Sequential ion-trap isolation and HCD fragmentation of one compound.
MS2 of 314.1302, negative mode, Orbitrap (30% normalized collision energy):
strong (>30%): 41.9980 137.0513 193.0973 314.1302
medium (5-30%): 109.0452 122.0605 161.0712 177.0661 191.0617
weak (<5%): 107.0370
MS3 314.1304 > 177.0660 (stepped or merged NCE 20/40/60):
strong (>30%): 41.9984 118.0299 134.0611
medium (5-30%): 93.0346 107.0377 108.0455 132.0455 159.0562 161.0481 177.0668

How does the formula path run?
C17H17FN3O2- -(C8H8FN)-> C9H9N2O2-
Q: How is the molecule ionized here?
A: [M-H]-
Q: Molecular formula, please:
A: C17H18FN3O2
Q: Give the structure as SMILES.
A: COc1ccccc1NC(C)C(=O)NN=Cc1ccc(F)cc1
